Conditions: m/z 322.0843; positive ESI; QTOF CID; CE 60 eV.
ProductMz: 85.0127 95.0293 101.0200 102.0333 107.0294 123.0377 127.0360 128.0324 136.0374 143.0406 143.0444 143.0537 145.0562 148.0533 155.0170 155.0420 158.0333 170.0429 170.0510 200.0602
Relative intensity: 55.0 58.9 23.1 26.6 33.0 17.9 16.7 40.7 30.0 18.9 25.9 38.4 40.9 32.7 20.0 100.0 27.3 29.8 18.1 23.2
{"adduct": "[M+H]+", "neutral_mass": "321.0759", "candidate_formulas": "C11H19ClF3NO2S (-2.1 ppm), C17H12ClN5 (-3.4 ppm), C12H14F3N3O2S (+3.6 ppm), C11H13F6NO3 (-9.2 ppm); 75 CHNOPSFCl formulas within 10 ppm", "formula": "C12H14F3N3O2S", "precursor_ion": "C12H15F3N3O2S+", "smiles": "O=C(N1CCc2[nH]nc(C(F)(F)F)c2C1)C1(O)CCSC1"}
